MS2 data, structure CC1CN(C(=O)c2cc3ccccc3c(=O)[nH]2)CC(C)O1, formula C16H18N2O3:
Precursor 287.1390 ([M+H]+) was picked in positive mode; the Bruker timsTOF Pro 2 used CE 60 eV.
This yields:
89.0391: 100, 117.0341: 10, 144.0451: 34 = C9H6NO+
CCS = 166.0
